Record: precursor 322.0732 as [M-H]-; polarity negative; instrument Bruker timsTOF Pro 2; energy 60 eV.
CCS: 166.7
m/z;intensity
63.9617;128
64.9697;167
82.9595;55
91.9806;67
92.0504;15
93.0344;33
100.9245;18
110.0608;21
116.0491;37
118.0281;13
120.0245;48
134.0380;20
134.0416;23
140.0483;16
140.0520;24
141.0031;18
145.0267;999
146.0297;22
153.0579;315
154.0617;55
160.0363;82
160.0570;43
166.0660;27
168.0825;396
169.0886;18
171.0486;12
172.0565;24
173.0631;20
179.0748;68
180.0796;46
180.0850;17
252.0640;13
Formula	C13H16F3NO3S
Rdbe	5
Groups	sulfonamide, benzene ring, trifluoromethyl
Smiles	O=S(=O)(NCC1CCOCC1)c1ccccc1C(F)(F)F
